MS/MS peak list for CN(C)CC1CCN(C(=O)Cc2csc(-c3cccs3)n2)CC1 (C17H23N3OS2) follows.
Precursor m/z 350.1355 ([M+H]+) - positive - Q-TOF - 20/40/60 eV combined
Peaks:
70.995  9.6
98.097  100.0 <C6H12N+>
110.006  7.3 <C5H4NS+>
143.155  10.4 <C8H19N2+>
152.983  2.7
179.994  47.0 <C8H6NS2+>
181.990  5.4
207.989  60.3 <C9H6NOS2+>
209.985  7.0
305.077  10.2 <C15H17N2OS2+>
350.136  85.4 <C17H24N3OS2+>
